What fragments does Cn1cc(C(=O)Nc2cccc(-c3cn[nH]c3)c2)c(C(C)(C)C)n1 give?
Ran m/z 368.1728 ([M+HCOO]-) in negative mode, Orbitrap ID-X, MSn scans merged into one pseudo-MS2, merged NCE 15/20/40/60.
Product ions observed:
Mass:
41.9984, 44.9977, 157.0407, 157.0643, 158.0722, 184.0515, 292.1202, 322.1673
Rel. Int.:
83, 208, 100, 40, 48, 519, 47, 1000
ann:
CNO-, -, -, C9H7N3-, C9H8N3-, C10H6N3O-, C16H14N5O-, C18H20N5O-
